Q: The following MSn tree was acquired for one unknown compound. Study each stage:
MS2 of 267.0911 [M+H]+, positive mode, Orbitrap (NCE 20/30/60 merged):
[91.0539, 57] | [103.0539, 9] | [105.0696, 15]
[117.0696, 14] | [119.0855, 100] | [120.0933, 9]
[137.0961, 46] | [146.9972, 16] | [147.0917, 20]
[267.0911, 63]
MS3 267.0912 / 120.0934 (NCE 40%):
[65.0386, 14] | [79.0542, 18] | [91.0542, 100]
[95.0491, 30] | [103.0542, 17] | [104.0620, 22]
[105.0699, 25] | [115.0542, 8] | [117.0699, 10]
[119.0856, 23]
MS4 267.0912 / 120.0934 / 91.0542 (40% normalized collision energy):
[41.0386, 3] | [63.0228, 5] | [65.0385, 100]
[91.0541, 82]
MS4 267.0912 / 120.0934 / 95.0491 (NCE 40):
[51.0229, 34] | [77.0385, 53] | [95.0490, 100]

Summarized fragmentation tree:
C11H15N4O2S+, minus C2H3N4O2S gives C9H12+, minus C2H5 gives C7H7+
{"formula": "C11H14N4O2S", "smiles": "[nH]1ncnc1NS(=O)(=O)c1c(C)cc(C)cc1C", "name": "2,4,6-trimethyl-N-(1H-1,2,4-triazol-3-yl)benzene-1-sulfonamide"}
